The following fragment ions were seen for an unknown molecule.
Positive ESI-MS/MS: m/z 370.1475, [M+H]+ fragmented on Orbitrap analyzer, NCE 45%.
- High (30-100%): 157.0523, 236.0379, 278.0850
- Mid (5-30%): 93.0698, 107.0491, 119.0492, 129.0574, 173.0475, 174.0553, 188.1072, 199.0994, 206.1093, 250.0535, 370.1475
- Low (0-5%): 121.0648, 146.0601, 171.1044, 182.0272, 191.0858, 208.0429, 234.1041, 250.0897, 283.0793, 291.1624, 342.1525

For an [M+H]+ ion, the uncharged species has mass 370.1475 - 1.0073 = 369.1402 Da.
Note: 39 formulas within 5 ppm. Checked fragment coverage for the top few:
C19H17F2N5O +0.3 ppm, 94%
C21H23NO3S +1.0 ppm, 100%
C13H19N7O6 +1.5 ppm, 89%
C18H24FNO4S -2.1 ppm, 86%
C16H18F3N5O2 -2.8 ppm, 95%
Since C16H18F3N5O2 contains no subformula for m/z 291.1624, and C21H23NO3S yields C20H21NO+, the latter is preferred.
Final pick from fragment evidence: C21H23NO3S, at +1.0 ppm, RDBE 11.
My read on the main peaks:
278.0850 C14H16NO3S+, loss of C7H8
250.0535 C12H12NO3S+, loss of C9H12
236.0379 C11H10NO3S+, loss of C10H14
206.1093 C16H14+, loss of C5H10NO3S
188.1072 C12H14NO+, loss of C9H10O2S
Output: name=Imrecoxib; formula=C21H23NO3S; smiles=CCCN1CC(c2ccc(S(C)(=O)=O)cc2)=C(c2ccc(C)cc2)C1=O
Which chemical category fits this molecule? Phenylpropanoids and polyketides > Stilbenes
